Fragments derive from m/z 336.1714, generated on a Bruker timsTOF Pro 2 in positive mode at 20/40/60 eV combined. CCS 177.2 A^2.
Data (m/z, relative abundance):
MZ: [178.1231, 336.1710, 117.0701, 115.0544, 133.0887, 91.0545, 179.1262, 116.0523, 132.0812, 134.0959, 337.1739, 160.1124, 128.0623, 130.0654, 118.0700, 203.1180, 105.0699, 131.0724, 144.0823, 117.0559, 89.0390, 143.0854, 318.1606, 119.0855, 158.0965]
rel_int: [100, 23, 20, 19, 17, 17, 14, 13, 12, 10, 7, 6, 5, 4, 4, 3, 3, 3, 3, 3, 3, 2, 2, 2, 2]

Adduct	[M+H]+
Neutral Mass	335.1634
Precursor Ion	C20H22N3O2+
Fragments	178.1231 C11H16NO+; 160.1124 C11H14N+; 134.0959 C9H12N+; 133.0887 C9H11N+; 132.0812 C9H10N+; 117.0701 C9H9+; 115.0544 C9H7+; 91.0545 C7H7+
Diagnostic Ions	91.0545 = benzyl/tropylium
Formula	C20H21N3O2
Rdbe	12
Groups	nitrile; urea; benzene ring; morpholine
Smiles	CC1(c2ccccc2)CN(C(=O)NCc2cccc(C#N)c2)CCO1
